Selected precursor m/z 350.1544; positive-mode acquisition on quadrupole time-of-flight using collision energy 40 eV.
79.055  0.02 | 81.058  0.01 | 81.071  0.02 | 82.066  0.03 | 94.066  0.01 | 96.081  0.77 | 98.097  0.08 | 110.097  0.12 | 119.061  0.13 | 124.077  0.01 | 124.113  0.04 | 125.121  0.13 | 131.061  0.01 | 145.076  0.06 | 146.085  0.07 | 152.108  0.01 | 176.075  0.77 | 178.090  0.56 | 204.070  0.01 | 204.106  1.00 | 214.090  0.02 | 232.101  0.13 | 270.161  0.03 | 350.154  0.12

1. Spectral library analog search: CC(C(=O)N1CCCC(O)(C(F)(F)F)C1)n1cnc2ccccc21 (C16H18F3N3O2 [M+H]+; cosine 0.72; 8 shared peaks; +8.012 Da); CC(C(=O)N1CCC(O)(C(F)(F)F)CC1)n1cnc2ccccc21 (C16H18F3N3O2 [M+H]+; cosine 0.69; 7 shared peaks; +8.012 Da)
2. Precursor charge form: [M+H]+
3. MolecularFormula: C17H23N3O3S
4. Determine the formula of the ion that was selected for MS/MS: C17H24N3O3S+
5. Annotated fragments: 204.106 C9H18NO2S+, 176.075 C7H14NO2S+, 96.081 C6H10N+
6. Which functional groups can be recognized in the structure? amide, sulfone, benzene ring, piperidine, imidazole
7. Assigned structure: C(C)(C(=O)N1CCC(CS(C)(=O)=O)CC1)n1cnc2ccccc21
